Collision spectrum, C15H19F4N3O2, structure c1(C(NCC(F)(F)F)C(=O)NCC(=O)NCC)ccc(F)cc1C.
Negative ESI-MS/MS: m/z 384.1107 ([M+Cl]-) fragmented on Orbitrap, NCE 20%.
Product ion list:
DOMINANT, 30-100% | 44.9977	348.1336 [C15H18F4N3O2-]
INTERMEDIATE, 5-30% | 127.0508 [C5H7N2O2-]
MINOR, 0-5% | 384.1105
